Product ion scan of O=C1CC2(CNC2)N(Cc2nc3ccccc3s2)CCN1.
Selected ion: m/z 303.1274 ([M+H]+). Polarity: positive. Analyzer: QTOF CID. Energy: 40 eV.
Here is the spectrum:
71.061:12 83.061:29 86.061:56 98.061:10 110.060:14 123.091:9 126.103:10 136.022:72 148.022:90 151.087:100 162.037:29 163.036:12 174.037:15 186.038:10 189.048:35 200.047:21 201.049:22 227.064:10 259.077:28 268.090:12
